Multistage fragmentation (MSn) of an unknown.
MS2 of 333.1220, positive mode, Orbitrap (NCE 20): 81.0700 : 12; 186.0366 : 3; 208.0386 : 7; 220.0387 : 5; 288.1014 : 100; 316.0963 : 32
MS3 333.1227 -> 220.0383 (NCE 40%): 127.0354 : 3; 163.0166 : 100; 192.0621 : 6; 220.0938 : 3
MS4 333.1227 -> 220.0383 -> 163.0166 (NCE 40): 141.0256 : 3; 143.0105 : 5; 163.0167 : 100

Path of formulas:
C15H17F4N2O2+ -(C6H11NO)-> C9H6F4NO+ -(C2H3NO)-> C7H3F4+
1. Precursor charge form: [M+H]+
2. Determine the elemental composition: C15H16F4N2O2
3. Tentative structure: NC(=O)C1(CNC(=O)C(F)(F)c2c(F)cccc2F)CCCC1
